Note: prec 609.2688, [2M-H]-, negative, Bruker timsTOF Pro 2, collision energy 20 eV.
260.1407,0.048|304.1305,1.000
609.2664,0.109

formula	C15H19N3O4
fragments	304.1305 C15H18N3O4-; 260.1407 C14H18N3O2-
rdbe	8
groups	carboxylic acid; amide; furan; pyrazole
name	5-{[(3-tert-butyl-1H-pyrazol-5-yl)formamido]methyl}-3-methylfuran-2-carboxylic acid
smiles	Cc1cc(CNC(=O)c2cc(C(C)(C)C)n[nH]2)oc1C(=O)O
